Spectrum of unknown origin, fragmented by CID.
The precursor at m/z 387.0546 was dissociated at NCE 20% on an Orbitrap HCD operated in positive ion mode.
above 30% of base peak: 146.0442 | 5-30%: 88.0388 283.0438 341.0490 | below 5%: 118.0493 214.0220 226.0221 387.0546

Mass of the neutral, [M+H]+ basis: 387.0546 - 1.0073 = 386.0473 Da
The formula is C15H19BrN2O5 (-1.1 ppm, RDBE 7).
Taking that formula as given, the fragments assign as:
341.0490 C14H18BrN2O3+, loss of formic acid (or H2O + CO) (CH2O2)
283.0438 C12H16BrN2O+, loss of C3H4O4
146.0442 C5H8NO4+, loss of C10H12BrNO
118.0493 C4H8NO3+, loss of C11H12BrNO2
88.0388 C3H6NO2+, loss of C12H14BrNO3
Which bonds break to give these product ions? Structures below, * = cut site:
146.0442 *CN(CC(=O)O)CC(=O)O
Confirmed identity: Mebrofenin, C15H19BrN2O5, Cc1cc(C)c(NC(=O)CN(CC(=O)O)CC(=O)O)c(C)c1Br
Which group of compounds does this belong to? Amino acids, peptides, and analogues
